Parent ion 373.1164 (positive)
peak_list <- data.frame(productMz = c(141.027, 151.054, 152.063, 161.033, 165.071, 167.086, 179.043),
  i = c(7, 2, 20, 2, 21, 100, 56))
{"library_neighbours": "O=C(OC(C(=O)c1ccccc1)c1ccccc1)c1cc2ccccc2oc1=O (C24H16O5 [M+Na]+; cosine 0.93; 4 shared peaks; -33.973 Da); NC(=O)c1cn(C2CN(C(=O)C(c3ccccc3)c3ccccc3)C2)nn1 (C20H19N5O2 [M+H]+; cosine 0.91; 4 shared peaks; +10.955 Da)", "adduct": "[M+H]+", "neutral_mass": "372.1086", "formula": "C20H15F3N2O2", "name": "N-[2-oxo-5-(trifluoromethyl)-1,2-dihydropyridin-3-yl]-2,2-diphenylacetamide", "smiles": "FC(F)(F)c1c[nH]c(=O)c(NC(=O)C(c2ccccc2)c2ccccc2)c1", "instrument": "Bruker timsTOF Pro 2", "collision_energy": "20/40/60 eV combined", "ccs": "185.2"}
